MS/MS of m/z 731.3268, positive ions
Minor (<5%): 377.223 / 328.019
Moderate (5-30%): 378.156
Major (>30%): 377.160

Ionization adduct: [2M+Na]+. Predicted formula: C19H22N4O3. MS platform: Bruker timsTOF Pro 2. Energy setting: 20 eV.
